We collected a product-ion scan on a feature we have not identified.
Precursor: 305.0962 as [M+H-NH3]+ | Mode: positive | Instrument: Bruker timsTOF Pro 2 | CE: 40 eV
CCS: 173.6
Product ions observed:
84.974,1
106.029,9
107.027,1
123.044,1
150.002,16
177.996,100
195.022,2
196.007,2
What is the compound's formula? C15H19N3O3S
Substructure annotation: amide; furan; thiazole
Please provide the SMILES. CCC(NC(=O)c1csc(-c2ccoc2)n1)(C(N)=O)C(C)C
